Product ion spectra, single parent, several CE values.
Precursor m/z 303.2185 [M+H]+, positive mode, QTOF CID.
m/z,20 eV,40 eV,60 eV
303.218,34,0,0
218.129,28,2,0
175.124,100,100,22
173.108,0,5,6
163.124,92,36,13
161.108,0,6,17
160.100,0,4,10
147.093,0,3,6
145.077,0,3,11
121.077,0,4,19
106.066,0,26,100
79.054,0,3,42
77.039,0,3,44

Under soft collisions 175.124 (C11H15N2+) leads; under hard collisions 106.066 (C7H8N+) leads.
FORMULA: C17H26N4O
SMILES: Cc1ccc(CNC(=O)NC2(C)CCC2)c(N2CCCC2)n1
